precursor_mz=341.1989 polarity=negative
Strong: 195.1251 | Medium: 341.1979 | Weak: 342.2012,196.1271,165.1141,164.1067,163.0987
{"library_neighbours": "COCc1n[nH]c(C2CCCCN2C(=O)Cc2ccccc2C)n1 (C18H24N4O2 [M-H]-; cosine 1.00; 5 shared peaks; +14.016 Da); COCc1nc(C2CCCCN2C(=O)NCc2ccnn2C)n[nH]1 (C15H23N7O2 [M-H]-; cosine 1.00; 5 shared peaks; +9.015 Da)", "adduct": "[M-H]-", "formula": "C19H26N4O2", "fragments": "195.1251 C9H15N4O-, 163.0987 C8H11N4-", "smiles": "COCc1n[nH]c(C2CCCCN2C(=O)Cc2cc(C)ccc2C)n1", "instrument": "Bruker timsTOF Pro 2", "collision_energy": "20/40/60 eV combined", "ccs": "188.9"}
